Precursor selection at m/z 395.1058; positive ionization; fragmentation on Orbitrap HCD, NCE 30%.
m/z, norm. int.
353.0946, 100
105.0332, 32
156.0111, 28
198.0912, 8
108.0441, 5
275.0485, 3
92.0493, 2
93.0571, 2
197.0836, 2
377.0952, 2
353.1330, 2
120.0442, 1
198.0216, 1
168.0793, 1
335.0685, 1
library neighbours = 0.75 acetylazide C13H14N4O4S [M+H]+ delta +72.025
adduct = [M+H]+
neutral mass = 394.0987
candidate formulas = C21H18N2O4S (-0.5 ppm), C13H28ClO7PS (+0.9 ppm), C15H21Cl2FN4O3 (+2.7 ppm), C11H20Cl2N10S (+3.8 ppm); 97 CHNOPSFCl formulas within 5 ppm
formula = C21H18N2O4S
fragments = 353.0946 C19H17N2O3S+; 275.0485 C13H11N2O3S+; 198.0912 C13H12NO+; 156.0111 C6H6NO2S+; 105.0332 C7H5O+
neutral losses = C2H2O (ketene) to 353.0946
rdbe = 14
smiles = CC(=O)Nc1ccc(S(=O)(=O)Nc2ccc(C(=O)c3ccccc3)cc2)cc1
